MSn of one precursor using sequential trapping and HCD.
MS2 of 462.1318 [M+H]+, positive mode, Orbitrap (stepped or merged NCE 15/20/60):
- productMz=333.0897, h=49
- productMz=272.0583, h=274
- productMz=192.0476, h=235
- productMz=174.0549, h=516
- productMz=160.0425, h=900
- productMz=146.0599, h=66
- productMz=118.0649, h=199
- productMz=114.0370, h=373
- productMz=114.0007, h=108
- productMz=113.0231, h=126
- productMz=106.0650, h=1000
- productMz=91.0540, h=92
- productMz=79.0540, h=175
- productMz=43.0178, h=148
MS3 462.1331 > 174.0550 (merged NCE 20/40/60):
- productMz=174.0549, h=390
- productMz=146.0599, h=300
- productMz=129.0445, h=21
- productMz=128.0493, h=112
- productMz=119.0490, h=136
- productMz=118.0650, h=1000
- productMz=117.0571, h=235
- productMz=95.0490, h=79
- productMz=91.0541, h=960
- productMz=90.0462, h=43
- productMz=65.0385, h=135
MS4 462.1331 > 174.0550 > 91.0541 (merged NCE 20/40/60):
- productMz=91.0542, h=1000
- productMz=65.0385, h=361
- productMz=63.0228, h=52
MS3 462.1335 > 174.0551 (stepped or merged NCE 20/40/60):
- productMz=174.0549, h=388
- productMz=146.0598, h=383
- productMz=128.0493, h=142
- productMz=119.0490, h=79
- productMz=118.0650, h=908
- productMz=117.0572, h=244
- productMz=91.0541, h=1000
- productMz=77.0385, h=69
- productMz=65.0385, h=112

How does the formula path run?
C21H24N3O7S+ -(C11H16N2O5S)-> C10H8NO2+ -(C3HNO2)-> C7H7+
1. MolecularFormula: C21H23N3O7S
2. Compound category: Lactams / Beta lactams
3. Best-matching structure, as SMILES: Cc1oc(=O)oc1COC(=O)C1N2C(=O)C(NC(=O)C(N)c3ccccc3)C2SC1(C)C
4. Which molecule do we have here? Lenampicillin
